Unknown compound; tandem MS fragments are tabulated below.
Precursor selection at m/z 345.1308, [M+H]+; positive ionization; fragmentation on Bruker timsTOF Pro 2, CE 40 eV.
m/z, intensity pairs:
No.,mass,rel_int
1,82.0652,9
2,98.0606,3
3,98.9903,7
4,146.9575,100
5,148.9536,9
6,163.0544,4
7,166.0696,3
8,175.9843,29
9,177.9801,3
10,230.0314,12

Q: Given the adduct [M+H]+, what is the neutral mass? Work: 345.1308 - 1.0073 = 344.1235 Da.
10 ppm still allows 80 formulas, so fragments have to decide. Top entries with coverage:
C14H24Cl2F2N2O +0.4 ppm, 89%
C13H24ClF2N2O2P +0.9 ppm, 91%
C15H24N2O3S2 +2.0 ppm, 93%
C11H23F2N4O2PS -3.5 ppm, 87%
C10H25ClN6OS2 +4.5 ppm, 88%
C15H24N2O3S2 was retained as the molecular formula: +2.0 ppm, RDBE 5, best fragment agreement.
MS2 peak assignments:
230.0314 C9H12NO2S2+, loss of C6H13NO
175.9843 C5H6NO2S2+, loss of C10H19NO
146.9575 C4H3O2S2+, loss of C11H22N2O
98.0606 C5H8NO+, loss of C10H17NO2S2
82.0652 C5H8N+, loss of C10H17NO3S2
ID: CCC(CC)NC(=O)C1CCN(S(=O)(=O)c2cccs2)CC1  FORMULA: C15H24N2O3S2
